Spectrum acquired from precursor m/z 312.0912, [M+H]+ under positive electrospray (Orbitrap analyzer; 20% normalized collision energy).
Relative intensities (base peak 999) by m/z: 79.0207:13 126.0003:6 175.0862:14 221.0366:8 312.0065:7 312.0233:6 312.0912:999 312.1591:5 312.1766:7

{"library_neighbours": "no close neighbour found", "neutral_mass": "311.0841", "formula": "C15H13N5OS", "smiles": "c1cccc(CCc2nnc3sc(-c4cc(C)on4)nn23)c1"}
